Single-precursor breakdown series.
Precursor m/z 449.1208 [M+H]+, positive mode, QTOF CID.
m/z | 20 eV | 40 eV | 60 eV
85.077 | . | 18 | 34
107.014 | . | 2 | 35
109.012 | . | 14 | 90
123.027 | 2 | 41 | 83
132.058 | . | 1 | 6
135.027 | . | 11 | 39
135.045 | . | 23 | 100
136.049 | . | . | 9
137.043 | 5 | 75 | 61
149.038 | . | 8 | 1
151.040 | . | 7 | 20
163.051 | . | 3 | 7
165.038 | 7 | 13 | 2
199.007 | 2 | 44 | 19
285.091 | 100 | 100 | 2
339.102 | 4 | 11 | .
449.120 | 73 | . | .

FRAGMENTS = 339.102 C15H19N2O5S+; 199.007 C8H7O4S+; 165.038 C9H9OS+; 137.043 C8H9S+; 135.045 C8H7O2+; 135.027 C8H7S+; 123.027 C7H7S+; 109.012 C6H5S+
FORMULA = C21H24N2O5S2
SMILES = O=C(CCSc1ccccc1)N1CCN(S(=O)(=O)c2ccc3c(c2)OCCO3)CC1
